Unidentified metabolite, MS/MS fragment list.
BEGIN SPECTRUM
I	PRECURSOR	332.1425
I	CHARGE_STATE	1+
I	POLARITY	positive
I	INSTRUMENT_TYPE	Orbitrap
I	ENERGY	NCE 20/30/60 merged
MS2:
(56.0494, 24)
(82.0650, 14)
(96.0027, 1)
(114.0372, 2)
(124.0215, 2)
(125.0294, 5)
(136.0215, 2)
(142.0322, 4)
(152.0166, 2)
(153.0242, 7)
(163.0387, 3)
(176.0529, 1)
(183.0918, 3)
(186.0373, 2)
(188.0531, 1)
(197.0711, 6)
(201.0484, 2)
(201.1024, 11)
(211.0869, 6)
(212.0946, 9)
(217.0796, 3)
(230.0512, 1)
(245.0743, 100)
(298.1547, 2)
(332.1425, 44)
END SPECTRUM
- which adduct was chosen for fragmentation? [M+H]+
- Write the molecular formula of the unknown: C17H21N3O2S
- Can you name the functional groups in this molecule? benzene ring, morpholine, pyrazole
- SMILES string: c1cccc(-n2c(=O)c(CC(=S)N3CCOCC3)c(C)n2C)c1
